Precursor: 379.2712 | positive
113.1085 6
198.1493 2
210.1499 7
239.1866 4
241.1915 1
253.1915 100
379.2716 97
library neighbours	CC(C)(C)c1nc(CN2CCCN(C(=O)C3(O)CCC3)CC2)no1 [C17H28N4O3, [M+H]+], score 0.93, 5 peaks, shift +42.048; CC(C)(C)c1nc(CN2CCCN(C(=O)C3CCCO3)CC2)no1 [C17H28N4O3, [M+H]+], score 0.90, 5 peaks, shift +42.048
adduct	[M+H]+
neutral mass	378.2631
formula	C20H34N4O3
fragments	253.1915 C14H25N2O2+, 210.1499 C12H20NO2+, 113.1085 C6H13N2+
smiles	CC(C)(C)c1nc(CN2CCCN(C(=O)C(O)C3CCCCC3)CC2)no1
instrument	Bruker timsTOF Pro 2
collision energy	20 eV
ccs	196.0
